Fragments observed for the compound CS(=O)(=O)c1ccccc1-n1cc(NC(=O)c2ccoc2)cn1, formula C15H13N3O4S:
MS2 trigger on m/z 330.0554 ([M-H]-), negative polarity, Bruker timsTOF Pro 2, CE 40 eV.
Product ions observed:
strong (>30%): 224.059
medium (5-30%): 235.017 [C10H7N2O3S-] 129.046 157.040 181.055 78.987 [CH3O2S-] 140.039 156.030 156.034
weak (<5%): 209.039 [C9H9N2O2S-] 143.061 [C9H7N2-] 166.065 153.056 167.059 152.050 92.051
CCS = 177.6
